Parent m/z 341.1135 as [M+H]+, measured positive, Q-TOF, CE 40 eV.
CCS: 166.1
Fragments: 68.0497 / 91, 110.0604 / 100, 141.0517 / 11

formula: C16H18F2N2O2S
smiles: Cc1noc(C)c1CSCC(=O)NC(C)c1ccc(F)c(F)c1
name: N-[1-(3,4-difluorophenyl)ethyl]-2-{[(3,5-dimethyl-1,2-oxazol-4-yl)methyl]sulfanyl}acetamide
